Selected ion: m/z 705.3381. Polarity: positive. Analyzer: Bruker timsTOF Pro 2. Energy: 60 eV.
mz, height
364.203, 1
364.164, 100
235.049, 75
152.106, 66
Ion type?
[2M+Na]+
State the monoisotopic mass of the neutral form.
341.1739
State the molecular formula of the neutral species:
C19H23N3O3
Structure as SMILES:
CN(CC1(O)CCCC1)C(=O)Nc1cccc(Oc2ccccc2)n1
